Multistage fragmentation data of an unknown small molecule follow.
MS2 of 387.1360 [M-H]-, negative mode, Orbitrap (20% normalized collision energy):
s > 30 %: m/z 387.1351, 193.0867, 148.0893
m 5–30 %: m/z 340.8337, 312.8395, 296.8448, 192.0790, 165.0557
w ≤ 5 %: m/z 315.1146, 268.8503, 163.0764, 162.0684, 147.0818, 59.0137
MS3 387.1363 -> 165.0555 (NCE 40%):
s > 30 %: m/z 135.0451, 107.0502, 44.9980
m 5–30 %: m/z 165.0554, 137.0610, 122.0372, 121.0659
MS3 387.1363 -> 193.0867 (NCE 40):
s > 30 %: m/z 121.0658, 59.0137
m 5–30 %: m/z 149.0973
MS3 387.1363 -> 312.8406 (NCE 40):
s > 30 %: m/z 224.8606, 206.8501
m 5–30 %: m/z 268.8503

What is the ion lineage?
C22H24ClO4- -(C11H11ClO)-> C11H13O3-
Composition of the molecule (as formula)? C22H25ClO4. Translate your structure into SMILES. Cc1c(CCC(=O)O)ccc(OCc2cc(Cl)cc3c2OC(C)(C)C3)c1C.
